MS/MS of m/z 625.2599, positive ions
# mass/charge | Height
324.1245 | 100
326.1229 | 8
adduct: [2M+Na]+
formula: C14H23NO4S
precursor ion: C28H46N2NaO8S2+
fragments: 324.1245 C14H23NNaO4S+
instrument: Bruker timsTOF Pro 2
collision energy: 20 eV
ccs: 259.3
